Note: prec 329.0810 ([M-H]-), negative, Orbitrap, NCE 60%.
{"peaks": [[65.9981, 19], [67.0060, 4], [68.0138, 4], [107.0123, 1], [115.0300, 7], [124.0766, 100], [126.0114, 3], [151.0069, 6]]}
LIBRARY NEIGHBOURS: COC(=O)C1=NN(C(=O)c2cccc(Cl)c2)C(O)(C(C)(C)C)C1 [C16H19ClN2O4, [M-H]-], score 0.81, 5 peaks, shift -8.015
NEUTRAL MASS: 330.0884
FORMULA: C16H15ClN4O2
FRAGMENTS: 151.0069 C7H4ClN2-, 126.0114 C6H5ClN-, 124.0766 C7H10NO-, 115.0300 C7H3N2-, 68.0138 C3H2NO-, 65.9981 C3NO-
NAME: ESI-09
SMILES: CC(C)(C)c1cc(C(=O)C(C#N)=NNc2cccc(Cl)c2)no1
